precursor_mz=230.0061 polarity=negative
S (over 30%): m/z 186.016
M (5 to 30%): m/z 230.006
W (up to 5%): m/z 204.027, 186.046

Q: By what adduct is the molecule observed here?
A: [M-H]-
Q: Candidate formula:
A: C9H4F3NO3
Q: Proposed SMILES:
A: O=C(O)c1ccc2nc(C(F)(F)F)oc2c1
Q: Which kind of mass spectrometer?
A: Orbitrap ID-X
Q: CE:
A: 20% (normalized)
